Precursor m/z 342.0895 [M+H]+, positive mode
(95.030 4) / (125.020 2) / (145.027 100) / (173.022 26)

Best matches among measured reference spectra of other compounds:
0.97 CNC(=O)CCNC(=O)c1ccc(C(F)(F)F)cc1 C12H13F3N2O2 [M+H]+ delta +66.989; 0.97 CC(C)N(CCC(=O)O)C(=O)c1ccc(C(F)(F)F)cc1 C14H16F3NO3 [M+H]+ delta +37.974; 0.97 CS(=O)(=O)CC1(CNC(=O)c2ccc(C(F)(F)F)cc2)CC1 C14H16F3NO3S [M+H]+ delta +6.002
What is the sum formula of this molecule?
C15H14F3N3OS
Peak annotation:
173.022 C8H4F3O+; 145.027 C7H4F3+
Best-matching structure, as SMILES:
O=C(c1ccccc1C(F)(F)F)N1CCN(c2nccs2)CC1
Instrument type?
Bruker timsTOF Pro 2
Energy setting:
60 eV
Collision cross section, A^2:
171.6
